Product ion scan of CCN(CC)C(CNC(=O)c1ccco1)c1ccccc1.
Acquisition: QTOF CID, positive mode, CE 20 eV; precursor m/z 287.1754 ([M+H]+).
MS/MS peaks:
strong (>30%): 214.087 [C13H12NO2+]
medium (5-30%): 95.013 [C5H3O2+] 171.081
weak (<5%): 287.176 [C17H23N2O2+] 74.097 [C4H12N+] 146.060 [C9H8NO+]
